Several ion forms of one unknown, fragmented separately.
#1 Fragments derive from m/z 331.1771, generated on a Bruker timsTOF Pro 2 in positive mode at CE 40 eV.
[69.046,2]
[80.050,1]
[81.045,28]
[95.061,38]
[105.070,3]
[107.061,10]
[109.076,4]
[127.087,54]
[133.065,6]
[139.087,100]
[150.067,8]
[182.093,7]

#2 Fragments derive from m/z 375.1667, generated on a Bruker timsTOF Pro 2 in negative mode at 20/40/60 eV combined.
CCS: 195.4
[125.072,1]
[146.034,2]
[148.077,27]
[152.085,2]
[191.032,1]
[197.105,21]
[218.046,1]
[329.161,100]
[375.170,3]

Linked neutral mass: 330.1698 from 331.1771 as [M+H]+; 330.1685 from 375.1667 as [M+HCOO]-
formula: C17H22N4O3
fragments: from the [M+H]+ precursor, 139.087 C7H11N2O+, 127.087 C6H11N2O+, 107.061 C6H7N2+, 95.061 C5H7N2+, 81.045 C4H5N2+
name: 1-(3,4-dihydro-2H-1-benzopyran-3-yl)-3-{[1-(2-methoxyethyl)-1H-pyrazol-4-yl]methyl}urea
smiles: COCCn1cc(CNC(=O)NC2COc3ccccc3C2)cn1
